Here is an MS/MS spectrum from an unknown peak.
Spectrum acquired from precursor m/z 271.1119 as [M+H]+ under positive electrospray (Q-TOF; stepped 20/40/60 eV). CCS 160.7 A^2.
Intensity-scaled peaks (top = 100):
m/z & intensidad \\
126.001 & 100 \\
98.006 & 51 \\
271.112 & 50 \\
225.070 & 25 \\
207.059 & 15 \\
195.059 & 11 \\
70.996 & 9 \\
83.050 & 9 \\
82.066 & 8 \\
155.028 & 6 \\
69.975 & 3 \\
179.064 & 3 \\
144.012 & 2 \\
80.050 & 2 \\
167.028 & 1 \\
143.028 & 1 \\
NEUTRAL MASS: 270.1038
PRECURSOR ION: C12H19N2O3S+
FRAGMENTS: 225.070 C10H13N2O2S+, 207.059 C10H11N2OS+, 195.059 C9H11N2OS+, 155.028 C6H7N2OS+, 126.001 C5H4NOS+, 98.006 C4H4NS+, 83.050 C5H7O+, 82.066 C5H8N+
NEUTRAL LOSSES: C2H6O (ethanol) to 225.070
FORMULA: C12H18N2O3S
GROUPS: amide; alcohol; pyrrolidine
SMILES: CCOC1CN(C(=O)c2cc(C)sn2)CC1CO
NAME: [4-ethoxy-1-(5-methyl-1,2-thiazole-3-carbonyl)pyrrolidin-3-yl]methanol
